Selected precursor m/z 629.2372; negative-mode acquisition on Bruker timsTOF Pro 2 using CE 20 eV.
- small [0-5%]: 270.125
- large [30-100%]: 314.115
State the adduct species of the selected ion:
[2M-H]-
Based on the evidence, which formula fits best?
C16H17N3O4
Formula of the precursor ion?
C32H33N6O8-
Main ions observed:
314.115 C16H16N3O4-
Molecular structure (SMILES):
Cc1nc(-c2cccc(C(=O)N3CCCC(C(=O)O)C3)c2)no1
